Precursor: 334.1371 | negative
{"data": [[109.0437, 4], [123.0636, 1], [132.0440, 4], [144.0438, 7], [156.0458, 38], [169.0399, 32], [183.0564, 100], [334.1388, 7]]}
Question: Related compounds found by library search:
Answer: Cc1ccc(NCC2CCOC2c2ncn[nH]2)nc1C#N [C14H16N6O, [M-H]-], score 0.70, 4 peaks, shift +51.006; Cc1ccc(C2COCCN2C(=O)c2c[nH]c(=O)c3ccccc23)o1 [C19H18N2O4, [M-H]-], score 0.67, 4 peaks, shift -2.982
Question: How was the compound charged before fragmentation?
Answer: [M-H]-
Question: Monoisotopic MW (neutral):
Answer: 335.1434
Question: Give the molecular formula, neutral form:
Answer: C20H18FN3O
Question: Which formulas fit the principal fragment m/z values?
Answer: 183.0564 C11H7N2O-, 169.0399 C10H5N2O-, 156.0458 C10H6NO-
Question: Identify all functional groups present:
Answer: lactam, tertiary amine, nitrile, benzene ring, pyrrolidine, aryl fluoride
Question: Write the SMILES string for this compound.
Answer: Cc1ccc(F)cc1CN1CC(C#N)C2(C1)C(=O)Nc1ccccc12
Question: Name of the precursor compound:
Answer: 1'-[(5-fluoro-2-methylphenyl)methyl]-2-oxo-1,2-dihydrospiro[indole-3,3'-pyrrolidine]-4'-carbonitrile
Question: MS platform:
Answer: Bruker timsTOF Pro 2
Question: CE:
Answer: 40 eV
Question: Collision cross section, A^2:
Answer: 191.5
